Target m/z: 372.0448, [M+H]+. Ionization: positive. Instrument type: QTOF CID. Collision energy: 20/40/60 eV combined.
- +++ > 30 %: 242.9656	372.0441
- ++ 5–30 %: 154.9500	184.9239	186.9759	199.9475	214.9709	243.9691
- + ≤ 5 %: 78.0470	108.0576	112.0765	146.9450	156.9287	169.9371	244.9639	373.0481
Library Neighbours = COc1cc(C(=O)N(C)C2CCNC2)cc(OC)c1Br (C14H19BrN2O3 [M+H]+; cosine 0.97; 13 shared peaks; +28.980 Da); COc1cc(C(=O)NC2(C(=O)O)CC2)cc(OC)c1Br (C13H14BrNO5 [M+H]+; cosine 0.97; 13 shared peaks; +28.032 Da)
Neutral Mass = 371.0368
Formula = C15H18BrNO5
Precursor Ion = C15H19BrNO5+
Smiles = COc1cc(C(=O)N2CCC(C(=O)O)CC2)cc(OC)c1Br
Name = 1-(4-bromo-3,5-dimethoxybenzoyl)piperidine-4-carboxylic acid
